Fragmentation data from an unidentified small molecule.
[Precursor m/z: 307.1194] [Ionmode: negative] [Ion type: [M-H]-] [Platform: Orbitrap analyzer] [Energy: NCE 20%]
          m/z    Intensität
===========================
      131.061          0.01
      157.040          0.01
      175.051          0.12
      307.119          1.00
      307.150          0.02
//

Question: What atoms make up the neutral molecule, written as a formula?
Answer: C17H16N4O2
Question: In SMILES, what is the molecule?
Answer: CC(=O)Nc1ccc(NC(=O)c2cccc3ncn(C)c23)cc1
